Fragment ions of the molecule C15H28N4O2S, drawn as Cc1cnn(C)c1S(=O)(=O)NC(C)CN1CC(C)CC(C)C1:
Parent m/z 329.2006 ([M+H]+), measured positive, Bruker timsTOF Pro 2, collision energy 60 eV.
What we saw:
major: [111.056 / 126.128 / 154.159]
moderate: [83.061 / 83.086 / 112.112 / 124.112 / 159.022]
